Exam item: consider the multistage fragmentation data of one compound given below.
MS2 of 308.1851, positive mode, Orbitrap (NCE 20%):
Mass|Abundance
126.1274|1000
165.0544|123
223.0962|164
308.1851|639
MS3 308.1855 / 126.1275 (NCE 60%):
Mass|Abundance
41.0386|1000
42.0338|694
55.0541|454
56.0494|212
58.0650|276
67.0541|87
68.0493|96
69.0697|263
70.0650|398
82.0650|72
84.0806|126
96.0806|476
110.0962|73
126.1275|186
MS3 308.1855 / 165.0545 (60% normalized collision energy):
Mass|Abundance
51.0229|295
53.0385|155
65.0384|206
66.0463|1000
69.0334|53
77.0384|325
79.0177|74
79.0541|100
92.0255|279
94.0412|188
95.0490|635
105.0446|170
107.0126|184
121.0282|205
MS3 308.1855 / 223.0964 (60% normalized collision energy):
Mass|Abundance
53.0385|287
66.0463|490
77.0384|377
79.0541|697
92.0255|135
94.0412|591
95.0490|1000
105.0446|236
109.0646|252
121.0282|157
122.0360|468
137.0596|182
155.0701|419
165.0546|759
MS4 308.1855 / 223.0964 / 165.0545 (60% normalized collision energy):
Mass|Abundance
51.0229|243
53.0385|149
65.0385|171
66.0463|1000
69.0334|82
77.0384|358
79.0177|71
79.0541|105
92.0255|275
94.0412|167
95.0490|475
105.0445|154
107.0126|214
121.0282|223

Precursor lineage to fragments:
C17H26NO4+, minus C9H10O4 gives C8H16N+
C17H26NO4+, minus C8H17NO gives C9H9O3+
C17H26NO4+, minus C5H11N gives C12H15O4+, minus C3H6O gives C9H9O3+
How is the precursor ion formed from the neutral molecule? [M+H]+
So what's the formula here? C17H25NO4
Structure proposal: COc1ccc(C(=O)OC(C)CN2CCCCC2)cc1OC
